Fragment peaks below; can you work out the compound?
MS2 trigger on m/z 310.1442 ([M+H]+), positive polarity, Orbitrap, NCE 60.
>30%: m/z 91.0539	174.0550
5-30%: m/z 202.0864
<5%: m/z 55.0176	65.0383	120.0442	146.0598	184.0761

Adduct [M+H]+ -> M = 310.1442 - 1.0073 = 309.1369 Da
Considering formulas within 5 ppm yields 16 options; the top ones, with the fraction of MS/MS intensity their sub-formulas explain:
C12H19N7OS -0.8 ppm, 100%
C19H19NO3 +1.4 ppm, 100%
C13H20N5O2P +4.7 ppm, 100%
Tie-break: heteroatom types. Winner C19H19NO3 (+1.4 ppm, RDBE 11); runner-up C12H19N7OS needs more element kinds.
Peak-by-peak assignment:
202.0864 C12H12NO2+, loss of C7H8O
184.0761 C12H10NO+, loss of C7H10O2
174.0550 C10H8NO2+, loss of C9H12O
146.0598 C9H8NO+, loss of C10H12O2
91.0539 C7H7+, loss of C12H13NO3; benzyl/tropylium
55.0176 C3H3O+, loss of C16H17NO2
Matched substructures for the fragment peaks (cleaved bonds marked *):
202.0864 *CCCc1c(O)[nH]c2ccccc2c1=O
184.0761 *CCCc1c(*)[nH]c2ccccc2c1=O
174.0550 *Cc1c(O)[nH]c2ccccc2c1=O
146.0598 *c1[nH]c2ccccc2c(=O)c1*
With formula C19H19NO3, the structure that explains the spectrum is O=c1c(CCCOCc2ccccc2)c(O)[nH]c2ccccc12.
